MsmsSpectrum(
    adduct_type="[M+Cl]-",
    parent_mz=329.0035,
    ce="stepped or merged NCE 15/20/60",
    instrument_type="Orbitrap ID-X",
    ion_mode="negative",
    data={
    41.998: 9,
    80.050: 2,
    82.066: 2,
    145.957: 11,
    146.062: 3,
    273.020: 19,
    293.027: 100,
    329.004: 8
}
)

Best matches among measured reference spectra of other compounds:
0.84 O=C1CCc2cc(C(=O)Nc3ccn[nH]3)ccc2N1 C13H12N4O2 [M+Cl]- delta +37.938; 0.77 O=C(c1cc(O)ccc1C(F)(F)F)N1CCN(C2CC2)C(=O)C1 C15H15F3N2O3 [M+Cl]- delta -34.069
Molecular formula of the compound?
C11H13Cl2FN2O2
Annotated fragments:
293.027 C11H12Cl2FN2O2-; 273.020 C11H11Cl2N2O2-; 145.957 C5H2Cl2N-
Substructure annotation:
amide; alcohol; pyridine; aryl chloride
Can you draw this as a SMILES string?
CC(C)(O)C(F)CNC(=O)c1cnc(Cl)cc1Cl
Compound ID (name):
(R)-4,6-DICHLORO-N-(2-FLUORO-3-HYDROXY-3-METHYLBUTYL)NICOTINAMIDE
